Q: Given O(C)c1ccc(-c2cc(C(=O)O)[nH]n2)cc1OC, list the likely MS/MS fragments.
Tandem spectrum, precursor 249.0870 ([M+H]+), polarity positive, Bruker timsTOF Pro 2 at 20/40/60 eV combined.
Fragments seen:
intense [>30%]: 176.0715, 231.0771 [C12H11N2O3+]. moderate [5-30%]: 115.0420, 130.0298, 132.0446, 133.0526, 161.0477. faint [<5%]: 78.0463 [C6H6+], 89.0391 [C7H5+], 104.0497, 105.0591, 106.0418 [C7H6O+], 132.0692, 160.0392, 249.0884 [C12H13N2O4+].
